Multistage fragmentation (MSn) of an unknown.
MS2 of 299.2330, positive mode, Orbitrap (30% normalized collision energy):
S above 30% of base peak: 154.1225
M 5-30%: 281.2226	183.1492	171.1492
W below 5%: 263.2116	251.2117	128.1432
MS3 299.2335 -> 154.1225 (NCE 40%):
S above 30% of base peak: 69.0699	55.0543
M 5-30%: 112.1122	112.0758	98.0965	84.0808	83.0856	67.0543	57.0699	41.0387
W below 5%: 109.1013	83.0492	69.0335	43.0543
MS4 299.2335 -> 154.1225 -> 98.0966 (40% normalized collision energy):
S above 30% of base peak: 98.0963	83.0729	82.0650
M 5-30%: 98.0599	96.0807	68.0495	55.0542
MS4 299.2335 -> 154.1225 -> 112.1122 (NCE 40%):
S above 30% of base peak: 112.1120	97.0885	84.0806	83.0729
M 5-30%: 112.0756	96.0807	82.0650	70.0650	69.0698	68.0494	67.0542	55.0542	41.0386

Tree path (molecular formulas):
C16H31N2O3+ -(C7H15NO2)-> C9H16NO+ -(C3H4O)-> C6H12N+
C16H31N2O3+ -(C7H15NO2)-> C9H16NO+ -(C2H2O)-> C7H14N+
Ion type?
[M+H]+
Top-ranked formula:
C16H30N2O3
Give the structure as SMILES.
CC1(C)CCCN(C(=O)NCCC2(O)CCOCC2)CC1
